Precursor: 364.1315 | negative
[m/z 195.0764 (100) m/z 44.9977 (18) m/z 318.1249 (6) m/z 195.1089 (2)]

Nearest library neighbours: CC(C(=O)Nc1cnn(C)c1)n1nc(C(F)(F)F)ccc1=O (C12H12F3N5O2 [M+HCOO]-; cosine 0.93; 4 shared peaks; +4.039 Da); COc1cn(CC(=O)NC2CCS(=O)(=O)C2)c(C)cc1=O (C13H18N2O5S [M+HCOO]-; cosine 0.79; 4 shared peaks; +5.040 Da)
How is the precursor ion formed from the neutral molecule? [M+HCOO]-
Formula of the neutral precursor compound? C16H18FN3O3
Assign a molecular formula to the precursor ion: C17H19FN3O5-
What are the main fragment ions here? 318.1249 C16H17FN3O3-
Tentative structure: O=C(NCC(=O)N1CCC1)C1CC(=O)N(c2ccc(F)cc2)C1
MS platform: Orbitrap ID-X
Energy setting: NCE 20%
